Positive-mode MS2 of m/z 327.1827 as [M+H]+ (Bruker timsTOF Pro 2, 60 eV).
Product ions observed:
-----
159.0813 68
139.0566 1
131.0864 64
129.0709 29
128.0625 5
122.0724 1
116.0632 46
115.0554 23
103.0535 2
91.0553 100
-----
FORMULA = C18H22N4O2
GROUPS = amide; benzene ring; piperidine
NAME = 5-[1-(5,6,7,8-tetrahydronaphthalene-2-carbonyl)piperidin-2-yl]-2,3-dihydro-1H-1,2,4-triazol-3-one
SMILES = O=C(c1ccc2c(c1)CCCC2)N1CCCCC1c1nc(=O)[nH][nH]1
